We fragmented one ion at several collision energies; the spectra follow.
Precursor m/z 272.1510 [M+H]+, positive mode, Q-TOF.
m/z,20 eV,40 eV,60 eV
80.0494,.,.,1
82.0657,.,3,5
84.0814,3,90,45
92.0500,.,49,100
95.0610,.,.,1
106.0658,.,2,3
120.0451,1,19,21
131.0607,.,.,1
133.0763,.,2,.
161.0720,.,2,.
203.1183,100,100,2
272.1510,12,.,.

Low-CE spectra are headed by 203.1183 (C12H15N2O+); high-CE spectra are headed by 92.0500 (C6H6N+).
1. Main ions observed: 203.1183 C12H15N2O+, 120.0451 C7H6NO+, 92.0500 C6H6N+, 84.0814 C5H10N+
2. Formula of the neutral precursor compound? C14H17N5O
3. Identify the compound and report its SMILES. O=C(Cc1cccnc1)N1CCCC1Cn1ccnn1
